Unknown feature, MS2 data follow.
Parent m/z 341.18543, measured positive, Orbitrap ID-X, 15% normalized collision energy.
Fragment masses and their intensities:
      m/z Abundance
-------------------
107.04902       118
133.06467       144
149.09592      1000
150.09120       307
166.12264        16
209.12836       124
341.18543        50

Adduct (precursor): [M+H]+. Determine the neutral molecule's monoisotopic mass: 340.1787. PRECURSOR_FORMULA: C20H25N2O3+. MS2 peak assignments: 209.12836 C11H17N2O2+, 150.09120 C9H12NO+, 149.09592 C10H13O+, 133.06467 C9H9O+, 107.04902 C7H7O+. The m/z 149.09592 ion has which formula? C10H13O+. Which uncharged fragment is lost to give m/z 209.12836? C9H8O. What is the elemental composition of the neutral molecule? C20H24N2O3. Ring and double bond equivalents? 10. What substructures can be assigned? alcohol; urea; benzene ring. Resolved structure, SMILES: CC(C)Oc1ccccc1CNC(=O)NC1c2ccccc2CC1O.
